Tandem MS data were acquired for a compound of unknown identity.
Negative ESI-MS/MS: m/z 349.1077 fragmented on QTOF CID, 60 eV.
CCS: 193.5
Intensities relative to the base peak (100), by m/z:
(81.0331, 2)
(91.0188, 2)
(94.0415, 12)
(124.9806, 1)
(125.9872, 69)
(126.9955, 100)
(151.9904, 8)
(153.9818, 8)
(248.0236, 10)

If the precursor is [M-H]-, then M = 349.1077 + 1.0073 = 350.1150 Da.
Candidates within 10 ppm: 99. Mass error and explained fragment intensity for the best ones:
C13H22N2O7S +0.6 ppm, 100%
C16H19ClN4O3 +1.2 ppm, 100%
C15H19N4O4P +1.7 ppm, 100%
Equal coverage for C16H19ClN4O3 and C13H22N2O7S in the MS/MS; the formula we report is C16H19ClN4O3 (+1.2 ppm, RDBE 9).
Interpreting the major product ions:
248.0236 C11H7ClN3O2-, loss of C5H11NO
151.9904 C7H3ClNO-, loss of C9H15N3O2
126.9955 C6H4ClO-, loss of C10H14N4O2
94.0415 C4H4N3-, loss of C12H14ClNO3
Product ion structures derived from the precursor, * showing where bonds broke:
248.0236 *Cn1cc(NC(=O)c2ccc(O)c(Cl)c2)cn1
151.9904 *NC(=O)c1ccc(*)c(Cl)c1
126.9955 *c1ccc(O)c(Cl)c1
94.0415 *Cn1cc(N*)cn1
Solution: 3-chloro-4-hydroxy-N-{1-[2-(morpholin-4-yl)ethyl]-1H-pyrazol-4-yl}benzamide (C16H19ClN4O3), SMILES O=C(Nc1cnn(CCN2CCOCC2)c1)c1ccc(O)c(Cl)c1.
